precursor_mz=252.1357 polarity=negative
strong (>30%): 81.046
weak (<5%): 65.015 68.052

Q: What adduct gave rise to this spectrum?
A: [M-H]-
Q: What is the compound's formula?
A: C12H19N3O3
Q: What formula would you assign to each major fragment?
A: 81.046 C4H5N2-
Q: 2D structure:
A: CCn1nc(C)cc1C(=O)N(CCC)CC(=O)O
Q: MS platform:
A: Bruker timsTOF Pro 2
Q: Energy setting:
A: 60 eV
Q: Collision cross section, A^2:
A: 163.5
